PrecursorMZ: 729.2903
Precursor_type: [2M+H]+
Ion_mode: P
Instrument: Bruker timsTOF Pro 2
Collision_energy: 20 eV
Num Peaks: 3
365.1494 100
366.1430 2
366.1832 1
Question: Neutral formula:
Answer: C21H20N2O4
Question: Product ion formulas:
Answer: 365.1494 C21H21N2O4+
Question: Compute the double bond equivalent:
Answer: 13
